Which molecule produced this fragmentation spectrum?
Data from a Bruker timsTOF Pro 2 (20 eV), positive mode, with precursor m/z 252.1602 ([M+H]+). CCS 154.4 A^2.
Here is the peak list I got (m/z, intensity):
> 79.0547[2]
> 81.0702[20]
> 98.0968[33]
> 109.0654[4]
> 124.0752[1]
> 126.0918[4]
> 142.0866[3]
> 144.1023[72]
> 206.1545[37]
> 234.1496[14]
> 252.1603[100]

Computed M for [M+H]+: 252.1602 - 1.0073 = 251.1529
Within 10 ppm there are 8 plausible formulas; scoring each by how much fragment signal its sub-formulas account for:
C7H21N7OS +0.4 ppm, 30%
C11H22FNO4 -1.4 ppm, 55%
C14H21NO3 +3.1 ppm, 99%
C8H22N5O2P +7.2 ppm, 70%
C7H18FN7O2 +9.2 ppm, 69%
Formula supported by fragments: C14H21NO3, +3.1 ppm, RDBE 5.
Interpretation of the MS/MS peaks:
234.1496 C14H20NO2+, loss of water (H2O)
206.1545 C13H20NO+, loss of formic acid (or H2O + CO) (CH2O2)
144.1023 C7H14NO2+, loss of C7H8O
98.0968 C6H12N+, loss of C8H10O3
81.0702 C6H9+, loss of C8H13NO3
Proposed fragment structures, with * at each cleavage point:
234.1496 *C(=O)C1(C)CCCN(C(=O)C2CC=CCC2)C1
206.1545 *C1(C)CCCN(C(=O)C2CC=CCC2)C1
144.1023 *N1CCCC(C)(C(=O)O)C1
98.0968 *N1CCCC(*)(C)C1
Verdict: 1-(cyclohex-3-ene-1-carbonyl)-3-methylpiperidine-3-carboxylic acid, formula C14H21NO3, SMILES CC1(C(=O)O)CCCN(C(=O)C2CC=CCC2)C1.
